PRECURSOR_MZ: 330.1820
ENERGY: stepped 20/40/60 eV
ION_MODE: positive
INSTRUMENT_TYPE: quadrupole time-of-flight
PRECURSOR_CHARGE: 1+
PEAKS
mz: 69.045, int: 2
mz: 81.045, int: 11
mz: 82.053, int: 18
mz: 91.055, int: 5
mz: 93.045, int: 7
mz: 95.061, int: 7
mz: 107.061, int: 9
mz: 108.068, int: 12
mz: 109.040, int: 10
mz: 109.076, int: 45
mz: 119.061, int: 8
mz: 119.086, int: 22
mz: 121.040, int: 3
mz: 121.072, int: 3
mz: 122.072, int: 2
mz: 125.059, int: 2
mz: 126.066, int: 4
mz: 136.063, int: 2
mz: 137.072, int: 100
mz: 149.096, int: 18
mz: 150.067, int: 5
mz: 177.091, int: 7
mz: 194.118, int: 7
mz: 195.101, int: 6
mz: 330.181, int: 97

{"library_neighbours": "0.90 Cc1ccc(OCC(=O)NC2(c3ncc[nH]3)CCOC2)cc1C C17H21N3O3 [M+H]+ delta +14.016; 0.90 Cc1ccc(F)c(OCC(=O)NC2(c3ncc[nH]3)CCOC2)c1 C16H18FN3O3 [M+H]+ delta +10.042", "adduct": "[M+H]+", "neutral_mass": "329.1739", "formula": "C18H23N3O3", "precursor_ion": "C18H24N3O3+", "rdbe": "9", "smiles": "c1(C2(NC(=O)COc3c(C)cc(C)cc3C)CCOC2)ncc[nH]1"}
